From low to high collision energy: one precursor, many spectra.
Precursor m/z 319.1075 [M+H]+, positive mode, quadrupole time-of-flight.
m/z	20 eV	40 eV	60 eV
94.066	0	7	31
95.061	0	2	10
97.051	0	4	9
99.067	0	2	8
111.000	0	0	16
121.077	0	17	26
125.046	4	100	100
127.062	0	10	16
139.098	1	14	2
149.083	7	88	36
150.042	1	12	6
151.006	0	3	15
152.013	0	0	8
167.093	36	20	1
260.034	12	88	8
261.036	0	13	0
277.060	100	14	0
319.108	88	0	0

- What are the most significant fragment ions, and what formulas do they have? 277.060 C11H10ClN6O+, 260.034 C11H7ClN5O+, 151.006 C7H4ClN2+, 150.042 C5H4N5O+, 139.098 C6H11N4+, 111.000 C6H4Cl+
- Deduce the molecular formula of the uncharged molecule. C14H15ClN6O
- Give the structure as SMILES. CC(C)Nc1n[nH]c(N)c1-c1nc(-c2ccc(Cl)cc2)no1
